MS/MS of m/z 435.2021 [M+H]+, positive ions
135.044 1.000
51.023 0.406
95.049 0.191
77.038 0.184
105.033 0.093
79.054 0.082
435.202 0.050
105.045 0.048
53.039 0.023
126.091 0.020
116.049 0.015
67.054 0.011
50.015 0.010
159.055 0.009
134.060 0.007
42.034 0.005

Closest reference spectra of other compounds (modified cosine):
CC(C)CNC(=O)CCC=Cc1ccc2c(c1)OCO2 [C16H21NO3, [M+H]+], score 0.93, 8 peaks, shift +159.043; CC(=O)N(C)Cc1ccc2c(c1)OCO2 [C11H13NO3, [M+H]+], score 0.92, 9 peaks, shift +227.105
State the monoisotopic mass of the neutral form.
434.1954
MolecularFormula:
C24H26N4O4
Candidate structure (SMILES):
Cc1ccccc1-c1noc(CC2CCCN(C(=O)NCc3ccc4c(c3)OCO4)C2)n1
Which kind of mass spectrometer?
Orbitrap ID-X, MSn scans merged into one pseudo-MS2
CE:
merged NCE 15/20/40/60
